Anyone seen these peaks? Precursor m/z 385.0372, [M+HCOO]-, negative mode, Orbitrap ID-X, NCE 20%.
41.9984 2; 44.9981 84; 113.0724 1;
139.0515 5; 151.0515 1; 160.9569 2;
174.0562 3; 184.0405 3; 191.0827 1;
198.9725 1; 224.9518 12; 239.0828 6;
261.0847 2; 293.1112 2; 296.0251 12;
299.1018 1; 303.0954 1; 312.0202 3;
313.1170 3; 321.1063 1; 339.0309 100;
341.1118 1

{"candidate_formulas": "C11H6F6N4O2 (-1.5 ppm), C11H17O8PS (+2.4 ppm), C15H14Cl2N2O3 (+2.5 ppm), C7H18Cl2N4O5S (+4.4 ppm); 68 CHNOPSFCl formulas within 5 ppm", "formula": "C15H14Cl2N2O3", "neutral_losses": "CH2O2 (formic acid from the adduct) to 339.0309", "smiles": "NC(=O)C1CCCN1C(=O)Cc1coc2c(Cl)c(Cl)ccc12"}
